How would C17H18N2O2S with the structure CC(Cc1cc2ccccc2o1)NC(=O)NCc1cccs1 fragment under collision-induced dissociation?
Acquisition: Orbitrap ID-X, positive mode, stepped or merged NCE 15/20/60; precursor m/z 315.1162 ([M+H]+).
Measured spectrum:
44.0494=100 <C2H6N+>,73.0395=10 <C2H5N2O+>,91.0539=9 <C7H7+>,97.0104=31 <C5H5S+>,131.0853=26 <C10H11+>,157.0429=9 <C6H9N2OS+>,159.0804=26 <C11H11O+>,176.1070=10 <C11H14NO+>,183.0586=24 <C8H11N2OS+>,188.1069=6,231.1129=9 <C13H15N2O2+>,315.1161=11 <C17H19N2O2S+>
